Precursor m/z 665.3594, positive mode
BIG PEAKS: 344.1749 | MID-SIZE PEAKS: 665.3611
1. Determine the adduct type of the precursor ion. [2M+Na]+
2. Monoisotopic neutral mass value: 321.1853
3. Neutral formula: C17H24FN3O2
4. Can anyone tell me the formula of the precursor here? C34H48F2N6NaO4+
5. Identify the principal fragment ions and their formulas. 344.1749 C17H24FN3NaO2+
6. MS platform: Bruker timsTOF Pro 2
7. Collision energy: 20 eV
8. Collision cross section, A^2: 266.2
